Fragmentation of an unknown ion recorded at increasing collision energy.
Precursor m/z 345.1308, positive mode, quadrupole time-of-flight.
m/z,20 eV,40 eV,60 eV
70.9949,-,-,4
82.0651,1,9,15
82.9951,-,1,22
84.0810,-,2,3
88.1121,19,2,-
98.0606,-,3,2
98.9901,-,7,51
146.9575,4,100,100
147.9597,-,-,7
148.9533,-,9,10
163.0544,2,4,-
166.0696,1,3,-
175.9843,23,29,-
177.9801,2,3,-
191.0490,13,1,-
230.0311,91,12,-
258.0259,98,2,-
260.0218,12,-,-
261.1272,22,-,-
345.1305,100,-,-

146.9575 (C4H3O2S2+) becomes the base peak at high energy, while 345.1305 (C15H25N2O3S2+) holds that role at low energy.
Q: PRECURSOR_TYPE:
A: [M+H]+
Q: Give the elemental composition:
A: C15H24N2O3S2
Q: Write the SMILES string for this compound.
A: CCC(CC)NC(=O)C1CCN(S(=O)(=O)c2cccs2)CC1
